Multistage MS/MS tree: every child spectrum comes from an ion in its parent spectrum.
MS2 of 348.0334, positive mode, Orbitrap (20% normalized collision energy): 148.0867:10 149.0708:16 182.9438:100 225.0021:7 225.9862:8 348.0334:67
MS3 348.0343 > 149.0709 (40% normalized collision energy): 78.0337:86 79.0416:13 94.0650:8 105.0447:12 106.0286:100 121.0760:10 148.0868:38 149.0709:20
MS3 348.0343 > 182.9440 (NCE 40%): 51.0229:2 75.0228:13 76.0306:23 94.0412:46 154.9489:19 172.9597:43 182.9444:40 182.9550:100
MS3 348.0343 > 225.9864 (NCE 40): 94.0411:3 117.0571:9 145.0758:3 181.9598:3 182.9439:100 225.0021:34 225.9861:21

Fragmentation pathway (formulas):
C15H15BrN3O2+ -(C7H6BrNO)-> C8H9N2O+
C15H15BrN3O2+ -(C8H11N3O)-> C7H4BrO+
C15H15BrN3O2+ -(C6H6N2O)-> C9H9BrNO+
1. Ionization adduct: [M+H]+
2. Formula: C15H14BrN3O2
3. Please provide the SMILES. n1ccc(C(=O)NCCNC(=O)c2ccccc2Br)cc1
